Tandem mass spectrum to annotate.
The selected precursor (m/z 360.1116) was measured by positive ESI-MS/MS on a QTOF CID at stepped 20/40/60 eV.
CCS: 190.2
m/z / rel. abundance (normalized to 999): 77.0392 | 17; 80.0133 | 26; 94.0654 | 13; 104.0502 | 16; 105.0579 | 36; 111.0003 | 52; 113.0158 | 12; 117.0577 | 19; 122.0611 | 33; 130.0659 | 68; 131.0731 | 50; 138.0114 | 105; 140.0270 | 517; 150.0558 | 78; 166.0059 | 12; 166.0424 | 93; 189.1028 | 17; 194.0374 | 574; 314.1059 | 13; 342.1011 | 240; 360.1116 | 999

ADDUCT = [M+H]+
FORMULA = C18H18ClN3O3
SMILES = O=C(NC1CCN(c2ccc(Cl)cc2)C1=O)c1onc2c1CCCC2
